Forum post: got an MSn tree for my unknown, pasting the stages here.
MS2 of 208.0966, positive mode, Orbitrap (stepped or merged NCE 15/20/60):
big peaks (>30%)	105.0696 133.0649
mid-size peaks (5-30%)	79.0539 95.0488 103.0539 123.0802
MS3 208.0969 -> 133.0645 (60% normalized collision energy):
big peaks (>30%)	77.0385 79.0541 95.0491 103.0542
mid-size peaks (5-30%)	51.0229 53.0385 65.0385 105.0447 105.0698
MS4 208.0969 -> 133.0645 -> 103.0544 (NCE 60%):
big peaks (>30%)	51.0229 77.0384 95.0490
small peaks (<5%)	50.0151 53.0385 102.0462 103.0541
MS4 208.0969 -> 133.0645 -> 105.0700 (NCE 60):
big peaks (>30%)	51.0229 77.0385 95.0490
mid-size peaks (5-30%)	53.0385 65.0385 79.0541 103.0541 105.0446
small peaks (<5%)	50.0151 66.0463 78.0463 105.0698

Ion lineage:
C11H14NO3+ -(C2H5NO2)-> C9H9O+ -(CH2O)-> C8H7+
C11H14NO3+ -(C2H5NO2)-> C9H9O+ -(CO)-> C8H9+
{"adduct": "[M+H]+", "formula": "C11H13NO3", "smiles": "Cc1ccc(C(=O)NCC(=O)O)cc1C", "name": "3,4-Dimethylhippuric acid"}
